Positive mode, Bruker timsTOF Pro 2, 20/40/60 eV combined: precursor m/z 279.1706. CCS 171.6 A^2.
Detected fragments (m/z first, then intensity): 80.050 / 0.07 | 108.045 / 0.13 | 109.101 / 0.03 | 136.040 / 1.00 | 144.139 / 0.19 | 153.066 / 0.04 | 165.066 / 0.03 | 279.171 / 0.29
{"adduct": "[M+H]+", "formula": "C15H22N2O3", "smiles": "Cc1cc(=O)[nH]cc1C(=O)NCC1CCOC1C(C)C"}
